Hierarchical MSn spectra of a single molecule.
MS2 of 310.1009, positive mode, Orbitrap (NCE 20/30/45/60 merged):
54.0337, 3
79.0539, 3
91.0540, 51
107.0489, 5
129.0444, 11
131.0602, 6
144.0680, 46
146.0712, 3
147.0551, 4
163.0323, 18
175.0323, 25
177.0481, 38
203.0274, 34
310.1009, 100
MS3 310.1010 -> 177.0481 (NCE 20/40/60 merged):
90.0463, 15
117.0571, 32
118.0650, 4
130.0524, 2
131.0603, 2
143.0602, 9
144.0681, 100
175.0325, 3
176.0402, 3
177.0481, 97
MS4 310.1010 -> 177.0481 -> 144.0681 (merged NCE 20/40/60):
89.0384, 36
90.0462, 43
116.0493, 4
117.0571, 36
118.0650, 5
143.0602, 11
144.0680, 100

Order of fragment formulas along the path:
C17H16N3OS+ -(C8H7NO)-> C9H9N2S+ -(HS)-> C9H8N2+
Question: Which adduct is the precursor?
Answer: [M+H]+
Question: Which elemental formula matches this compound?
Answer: C17H15N3OS
Question: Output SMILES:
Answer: O=C(CSc1ncnc2ccccc12)NCc1ccccc1
